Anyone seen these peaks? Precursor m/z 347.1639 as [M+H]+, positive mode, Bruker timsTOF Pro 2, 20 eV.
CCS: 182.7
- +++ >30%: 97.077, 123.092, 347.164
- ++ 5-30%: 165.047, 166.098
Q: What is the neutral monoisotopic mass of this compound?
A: 346.1560
Q: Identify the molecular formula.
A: C18H23ClN4O
Q: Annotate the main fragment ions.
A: 166.098 C8H12N3O+, 165.047 C10H10Cl+, 123.092 C7H11N2+, 97.077 C5H9N2+
Q: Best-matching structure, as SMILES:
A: Cc1nn(C)cc1C(C)NC(=O)NC(c1ccc(Cl)cc1)C1CC1
